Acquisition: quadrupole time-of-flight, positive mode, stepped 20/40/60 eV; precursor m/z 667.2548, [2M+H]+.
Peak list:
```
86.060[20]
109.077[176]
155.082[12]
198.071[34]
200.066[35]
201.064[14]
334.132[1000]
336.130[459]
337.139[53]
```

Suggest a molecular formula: C17H20ClN3O2
Inferred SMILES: Cc1n[nH]c(C)c1CC(=O)N1CCOC(c2ccccc2Cl)C1
